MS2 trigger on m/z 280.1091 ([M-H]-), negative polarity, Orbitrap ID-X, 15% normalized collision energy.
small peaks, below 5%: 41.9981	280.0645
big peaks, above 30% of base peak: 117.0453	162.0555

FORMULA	C16H15N3O2
DIAGNOSTIC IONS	41.9981 = cyanate
SMILES	N#Cc1ccc(NC(=O)NCC(O)c2ccccc2)cc1
